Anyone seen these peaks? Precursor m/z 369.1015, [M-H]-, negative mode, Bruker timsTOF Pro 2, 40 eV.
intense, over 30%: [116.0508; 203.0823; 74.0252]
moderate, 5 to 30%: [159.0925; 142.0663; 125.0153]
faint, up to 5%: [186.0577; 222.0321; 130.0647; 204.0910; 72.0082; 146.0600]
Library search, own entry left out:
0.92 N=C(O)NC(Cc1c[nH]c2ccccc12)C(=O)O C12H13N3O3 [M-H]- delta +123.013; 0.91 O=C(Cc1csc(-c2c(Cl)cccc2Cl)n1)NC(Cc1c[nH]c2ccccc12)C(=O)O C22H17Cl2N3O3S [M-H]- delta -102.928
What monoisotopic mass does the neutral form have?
370.1084
Candidate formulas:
C20H19ClN2O3 (+1.0 ppm), C17H23Cl2F3O (+2.6 ppm), C15H25ClFO5P (-6.6 ppm); 129 CHNOPSFCl formulas within 10 ppm
From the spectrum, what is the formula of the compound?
C20H19ClN2O3
Which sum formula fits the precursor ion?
C20H18ClN2O3-
Fragment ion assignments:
203.0823 C11H11N2O2-; 159.0925 C10H11N2-; 142.0663 C10H8N-; 116.0508 C8H6N-; 74.0252 C2H4NO2-
How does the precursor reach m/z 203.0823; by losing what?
C9H7ClO
Which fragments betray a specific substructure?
74.0252 = glycinate
Double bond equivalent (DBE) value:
12
Propose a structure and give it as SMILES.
O=C(CCc1ccccc1Cl)NC(Cc1c[nH]c2ccccc12)C(=O)O
